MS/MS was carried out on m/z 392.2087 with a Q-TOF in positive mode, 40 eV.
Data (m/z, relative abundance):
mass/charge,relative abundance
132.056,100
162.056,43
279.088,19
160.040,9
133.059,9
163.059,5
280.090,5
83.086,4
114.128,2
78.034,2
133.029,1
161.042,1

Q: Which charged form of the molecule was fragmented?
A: [M+H]+
Q: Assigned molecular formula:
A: C22H25N5O2
Q: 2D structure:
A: CN(C(=O)c1ccccc1C(=O)NCc1nnc2ccccn12)C1CCCCC1
Q: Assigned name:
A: N1-cyclohexyl-N1-methyl-N2-({[1,2,4]triazolo[4,3-a]pyridin-3-yl}methyl)benzene-1,2-dicarboxamide
